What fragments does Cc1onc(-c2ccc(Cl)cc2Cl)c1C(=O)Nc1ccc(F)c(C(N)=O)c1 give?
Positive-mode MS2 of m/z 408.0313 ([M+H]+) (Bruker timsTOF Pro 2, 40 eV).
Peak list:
• 164.015 [0.30] "C8H3FNO2+"
• 183.972 [0.15] "C8H4Cl2N+"
• 211.967 [1.00] "C9H4Cl2NO+"
• 306.984 [0.03]
• 313.018 [0.04] "C16H7ClFN2O2+"
• 314.023 [0.03]
• 328.988 [0.03] "C16H7Cl2N2O2+"
• 348.994 [0.03] "C16H8Cl2FN2O2+"
• 391.004 [0.08] "C18H10Cl2FN2O3+"
CCS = 193.6
